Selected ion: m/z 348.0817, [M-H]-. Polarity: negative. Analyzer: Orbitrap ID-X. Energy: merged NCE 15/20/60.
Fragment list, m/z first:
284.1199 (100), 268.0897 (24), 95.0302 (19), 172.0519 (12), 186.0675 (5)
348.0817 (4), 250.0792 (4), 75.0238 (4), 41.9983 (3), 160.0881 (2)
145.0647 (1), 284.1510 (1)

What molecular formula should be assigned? C16H16FN3O3S
Functional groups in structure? amide, aniline nitrogen, sulfonamide, benzene ring, aryl fluoride
SMILES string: c1cc(F)cc(C(=O)Nc2cc3c(cc2C)N(C)S(=O)(=O)N3C)c1
